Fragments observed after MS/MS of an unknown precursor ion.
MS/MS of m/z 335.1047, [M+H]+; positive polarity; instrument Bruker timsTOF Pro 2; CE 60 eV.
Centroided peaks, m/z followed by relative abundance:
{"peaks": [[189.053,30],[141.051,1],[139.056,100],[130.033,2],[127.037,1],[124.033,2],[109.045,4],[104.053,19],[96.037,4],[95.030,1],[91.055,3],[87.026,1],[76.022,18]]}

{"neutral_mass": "334.0963", "precursor_ion": "C14H18F3N2O2S+", "fragments": "189.053 C9H8F3O+, 104.053 C4H10NS+, 76.022 C2H6NS+", "formula": "C14H17F3N2O2S", "rdbe": "6", "groups": "methoxy, urea, thioether, benzene ring, trifluoromethyl", "smiles": "COc1ccc(C(NC(=O)N2CCSCC2)C(F)(F)F)cc1"}
